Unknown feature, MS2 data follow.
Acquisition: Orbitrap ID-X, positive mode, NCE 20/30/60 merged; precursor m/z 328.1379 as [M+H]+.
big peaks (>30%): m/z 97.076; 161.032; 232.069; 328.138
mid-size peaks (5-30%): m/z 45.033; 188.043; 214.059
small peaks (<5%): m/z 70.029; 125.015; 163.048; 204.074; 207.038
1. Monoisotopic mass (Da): 327.1307
2. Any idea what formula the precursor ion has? C14H17F3N5O+
3. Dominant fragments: 232.069 C9H9F3N3O+; 214.059 C9H7F3N3+; 204.074 C8H9F3N3+; 188.043 C7H5F3N3+; 163.048 C6H6F3N2+; 161.032 C6H4F3N2+; 97.076 C5H9N2+
4. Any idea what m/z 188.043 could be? C7H5F3N3+
5. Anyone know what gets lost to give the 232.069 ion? C5H8N2
6. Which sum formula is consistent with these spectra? C14H16F3N5O
7. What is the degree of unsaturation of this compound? 8
8. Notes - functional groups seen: amide, pyrazole, pyrimidine, trifluoromethyl
9. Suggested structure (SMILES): Cc1cc(C)n(CCNC(=O)c2cc(C(F)(F)F)nc(C)n2)n1
